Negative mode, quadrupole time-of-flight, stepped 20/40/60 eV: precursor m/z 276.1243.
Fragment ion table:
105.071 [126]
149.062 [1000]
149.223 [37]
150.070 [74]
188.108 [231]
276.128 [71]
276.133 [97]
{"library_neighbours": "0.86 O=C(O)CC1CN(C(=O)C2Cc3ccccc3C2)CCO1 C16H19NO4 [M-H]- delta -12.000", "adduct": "[M-H]-", "formula": "C15H19NO4", "fragments": "105.071 C8H9-", "smiles": "Cc1ccc(C)c(C(=O)N2CCOC(CC(=O)O)C2)c1", "name": "2-[4-(2,5-dimethylbenzoyl)morpholin-2-yl]acetic acid"}
